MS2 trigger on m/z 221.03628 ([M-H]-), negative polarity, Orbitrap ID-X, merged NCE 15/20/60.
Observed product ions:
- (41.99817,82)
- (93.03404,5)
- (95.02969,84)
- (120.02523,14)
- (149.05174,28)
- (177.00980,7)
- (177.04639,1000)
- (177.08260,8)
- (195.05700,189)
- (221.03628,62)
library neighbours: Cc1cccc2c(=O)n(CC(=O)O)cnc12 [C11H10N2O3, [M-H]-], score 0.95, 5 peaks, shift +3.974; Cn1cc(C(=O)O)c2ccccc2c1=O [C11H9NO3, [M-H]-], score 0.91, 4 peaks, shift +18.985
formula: C10H7FN2O3
fragments: 177.04639 C9H6FN2O-; 41.99817 CNO-
neutral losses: CO2 (carbon dioxide) to 177.04639
smiles: OC(=O)Cn1cnc2ccc(F)cc2c1=O
